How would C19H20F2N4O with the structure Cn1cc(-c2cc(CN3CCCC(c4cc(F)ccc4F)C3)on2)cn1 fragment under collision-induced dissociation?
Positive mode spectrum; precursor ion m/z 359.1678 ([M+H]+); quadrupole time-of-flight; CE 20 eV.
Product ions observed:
strong (>30%): 359.168 210.110
medium (5-30%): 236.089 162.067
weak (<5%): 208.094
CCS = 192.4
